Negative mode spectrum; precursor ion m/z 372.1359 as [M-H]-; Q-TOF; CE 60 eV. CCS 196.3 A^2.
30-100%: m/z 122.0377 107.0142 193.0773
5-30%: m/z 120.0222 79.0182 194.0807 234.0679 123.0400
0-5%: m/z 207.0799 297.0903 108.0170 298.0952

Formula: C22H19N3O3
Precursor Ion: C22H18N3O3-
Name: 3,4-dimethoxy-N-{2-phenylimidazo[1,2-a]pyridin-3-yl}benzamide
Smiles: COc1ccc(C(=O)Nc2c(-c3ccccc3)nc3ccccn23)cc1OC
